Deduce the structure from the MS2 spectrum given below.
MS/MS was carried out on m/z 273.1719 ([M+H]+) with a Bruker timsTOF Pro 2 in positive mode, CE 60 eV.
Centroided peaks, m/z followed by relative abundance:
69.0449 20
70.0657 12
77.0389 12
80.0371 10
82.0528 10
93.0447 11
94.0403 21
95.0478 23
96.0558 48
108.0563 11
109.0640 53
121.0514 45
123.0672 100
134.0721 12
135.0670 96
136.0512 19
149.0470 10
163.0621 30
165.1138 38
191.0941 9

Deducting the [M+H]+ adduct from the precursor gives 273.1719 - 1.0073 = 272.1646 Da.
Formula: C15H20N4O, +3.4 ppm, RDBE 8 (one of 11 candidates at 10 ppm).
Product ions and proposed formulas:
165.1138 C8H13N4+, loss of C7H8O
163.0621 C7H7N4O+, loss of C8H14
135.0670 C6H7N4+, loss of C9H14O
123.0672 C5H7N4+, loss of C10H14O
121.0514 C5H5N4+, loss of C10H16O
109.0640 C7H9O+, loss of C8H12N4
96.0558 C4H6N3+, loss of C11H15NO
Pieces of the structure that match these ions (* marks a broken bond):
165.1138 *Nc1cncnc1N1CCCC1
109.0640 *C(=O)CCCCC#C
96.0558 *Nc1cncnc1*
Confirmed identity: N-[4-(pyrrolidin-1-yl)pyrimidin-5-yl]hept-6-ynamide, C15H20N4O, C#CCCCCC(=O)Nc1cncnc1N1CCCC1
